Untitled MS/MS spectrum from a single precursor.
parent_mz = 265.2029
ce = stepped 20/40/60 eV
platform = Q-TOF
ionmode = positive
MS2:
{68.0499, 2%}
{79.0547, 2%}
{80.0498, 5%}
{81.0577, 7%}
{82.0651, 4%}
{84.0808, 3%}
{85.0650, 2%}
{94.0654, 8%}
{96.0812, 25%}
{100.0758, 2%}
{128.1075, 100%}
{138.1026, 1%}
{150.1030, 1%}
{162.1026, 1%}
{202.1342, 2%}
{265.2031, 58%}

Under [M+H]+, neutral M equals 265.2029 - 1.0073 = 264.1956 Da.
There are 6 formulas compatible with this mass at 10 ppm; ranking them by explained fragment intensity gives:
C14H24N4O +2.3 ppm, 99%
C7H21FN10 +8.2 ppm, 90%
C12H29N2O2P -3.9 ppm, 73%
C11H25FN4O2 -2.0 ppm, 69%
Scoring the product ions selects C14H24N4O (mass error +2.3 ppm, RDBE 5).
Fragment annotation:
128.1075 C7H14NO+, loss of C7H11N3
96.0812 C6H10N+, loss of C8H15N3O
94.0654 C6H8N+, loss of C8H17N3O
81.0577 C5H7N+, loss of C9H18N3O
80.0498 C5H6N+, loss of C9H19N3O
Fragment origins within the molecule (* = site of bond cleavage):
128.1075 *CC1CC(OC)CN1C
96.0812 *CC1CC(*)CN1C
94.0654 *CC1CC(*)CN1C
81.0577 *C1CC(*)N(C)C1
Our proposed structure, COC1CC(CN(C)c2ncc(C)c(C)n2)N(C)C1, matches the formula C14H24N4O.
